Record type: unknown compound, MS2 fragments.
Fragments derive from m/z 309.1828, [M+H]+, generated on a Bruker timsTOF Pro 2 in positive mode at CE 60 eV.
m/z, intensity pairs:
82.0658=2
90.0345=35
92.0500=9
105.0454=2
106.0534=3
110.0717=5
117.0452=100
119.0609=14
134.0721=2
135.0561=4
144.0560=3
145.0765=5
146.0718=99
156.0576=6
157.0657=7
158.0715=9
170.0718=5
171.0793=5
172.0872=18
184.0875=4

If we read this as [M+H]+, the neutral should be 309.1828 - 1.0073 = 308.1755 Da.
Candidate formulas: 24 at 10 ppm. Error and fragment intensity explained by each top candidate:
C14H21FN6O -1.8 ppm, 97%
C17H20N6 +1.9 ppm, 97%
C16H25ClN4 -4.1 ppm, 87%
C14H24N6S -9.1 ppm, 92%
Result: C17H20N6 (+1.9 ppm, RDBE 11). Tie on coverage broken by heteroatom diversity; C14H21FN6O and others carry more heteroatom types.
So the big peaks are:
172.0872 C10H10N3+, loss of C7H11N3
158.0715 C9H8N3+, loss of C8H13N3
146.0718 C8H8N3+, loss of C9H13N3
119.0609 C7H7N2+, loss of C10H14N4
117.0452 C7H5N2+, loss of C10H16N4
92.0500 C6H6N+, loss of C11H15N5
90.0345 C6H4N+, loss of C11H17N5
Fragment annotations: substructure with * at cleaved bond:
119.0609 *c1ccc(C)c(C#N)n1
117.0452 *c1ccc(C)c(C#N)n1
92.0500 *c1ccc(C)c(*)n1
90.0345 *c1ccc(C)c(*)n1
Structure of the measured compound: 3-methyl-6-{4-[methyl(pyridazin-3-yl)amino]piperidin-1-yl}pyridine-2-carbonitrile, C17H20N6, Cc1ccc(N2CCC(N(C)c3cccnn3)CC2)nc1C#N.
